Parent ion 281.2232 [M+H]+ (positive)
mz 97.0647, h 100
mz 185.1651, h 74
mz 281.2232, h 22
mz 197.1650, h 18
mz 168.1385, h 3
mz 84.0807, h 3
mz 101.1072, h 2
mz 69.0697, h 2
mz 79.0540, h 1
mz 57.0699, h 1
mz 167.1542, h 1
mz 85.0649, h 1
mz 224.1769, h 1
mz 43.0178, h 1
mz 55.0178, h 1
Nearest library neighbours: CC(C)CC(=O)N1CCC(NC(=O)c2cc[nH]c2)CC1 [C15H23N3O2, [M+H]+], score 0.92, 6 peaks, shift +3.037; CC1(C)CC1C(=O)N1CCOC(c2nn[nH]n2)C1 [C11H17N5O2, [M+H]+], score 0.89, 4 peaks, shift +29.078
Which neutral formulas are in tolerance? C9H28N8S (+0.6 ppm), C13H29FN2O3 (-1.1 ppm), C16H28N2O2 (+3.0 ppm)
Which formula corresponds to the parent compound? C16H28N2O2
Telltale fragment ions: 84.0807 = tetrahydropyridinium (piperidine type)
Substructures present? amide; piperidine
Candidate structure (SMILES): CC(C)CC(=O)N1CCC(NC(=O)C2CC2(C)C)CC1
Instrument: Orbitrap ID-X
Which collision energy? 20% (normalized)
